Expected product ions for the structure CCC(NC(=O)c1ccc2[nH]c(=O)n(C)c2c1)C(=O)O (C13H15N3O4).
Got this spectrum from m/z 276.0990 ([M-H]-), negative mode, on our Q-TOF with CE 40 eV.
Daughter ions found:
Ion m/z: 147.056, 132.033, 175.050
Relative: 100, 23, 6
